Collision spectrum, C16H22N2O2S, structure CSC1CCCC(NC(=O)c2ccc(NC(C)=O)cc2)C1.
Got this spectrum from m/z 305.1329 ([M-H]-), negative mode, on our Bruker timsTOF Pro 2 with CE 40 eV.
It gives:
Large at m/z 305.1343 263.1230 257.1302 215.1188 203.0823 133.0529 92.0506.
Medium at m/z 229.0994 177.0663 161.0476 135.0561.
CCS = 186.1
